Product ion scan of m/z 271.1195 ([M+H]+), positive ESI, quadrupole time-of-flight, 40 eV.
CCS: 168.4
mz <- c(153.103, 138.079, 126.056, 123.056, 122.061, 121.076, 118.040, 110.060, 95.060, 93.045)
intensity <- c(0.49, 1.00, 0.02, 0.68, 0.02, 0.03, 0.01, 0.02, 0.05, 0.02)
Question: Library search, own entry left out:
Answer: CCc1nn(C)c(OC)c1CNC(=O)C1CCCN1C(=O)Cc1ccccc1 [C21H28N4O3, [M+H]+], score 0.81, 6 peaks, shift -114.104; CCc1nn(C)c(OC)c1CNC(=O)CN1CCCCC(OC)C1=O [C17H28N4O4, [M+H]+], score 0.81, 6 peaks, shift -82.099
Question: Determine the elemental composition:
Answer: C14H14N4O2
Question: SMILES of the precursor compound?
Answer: CCN(C(=O)c1cc(C#N)c[nH]1)c1ccc(OC)nc1
